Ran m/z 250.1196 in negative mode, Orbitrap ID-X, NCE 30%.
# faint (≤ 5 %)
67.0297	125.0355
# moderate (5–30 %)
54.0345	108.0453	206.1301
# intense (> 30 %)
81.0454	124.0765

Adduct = [M-H]-
Formula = C12H17N3O3
Smiles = CC1CCN(C(=O)c2c(C(=O)O)cnn2C)CC1
